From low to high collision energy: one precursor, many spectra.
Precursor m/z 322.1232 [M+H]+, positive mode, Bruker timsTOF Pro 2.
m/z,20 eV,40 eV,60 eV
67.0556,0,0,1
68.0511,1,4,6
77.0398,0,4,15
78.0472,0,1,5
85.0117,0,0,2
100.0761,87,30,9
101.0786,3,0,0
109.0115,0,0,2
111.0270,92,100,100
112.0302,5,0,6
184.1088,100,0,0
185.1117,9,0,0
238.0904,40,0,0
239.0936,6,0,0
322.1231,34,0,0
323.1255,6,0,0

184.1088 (C8H14N3O2+) dominates at low energy and 111.0270 (C6H7S+) at high energy.
Fragments	238.0904 C12H16NO2S+, 184.1088 C8H14N3O2+, 111.0270 C6H7S+, 100.0761 C5H10NO+
Formula	C15H19N3O3S
Smiles	COC1CC(c2nc(C)no2)N(C(=O)C(C)c2ccsc2)C1
Name	1-[(2R,4R)-4-methoxy-2-(3-methyl-1,2,4-oxadiazol-5-yl)pyrrolidin-1-yl]-2-(thiophen-3-yl)propan-1-one
